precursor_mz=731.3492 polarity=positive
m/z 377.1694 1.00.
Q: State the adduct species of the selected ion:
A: [2M+Na]+
Q: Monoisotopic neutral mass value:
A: 354.1804
Q: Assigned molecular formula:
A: C18H22N6O2
Q: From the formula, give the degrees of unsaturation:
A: 11
Q: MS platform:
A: Bruker timsTOF Pro 2
Q: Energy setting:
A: 40 eV
Q: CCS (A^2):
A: 256.3
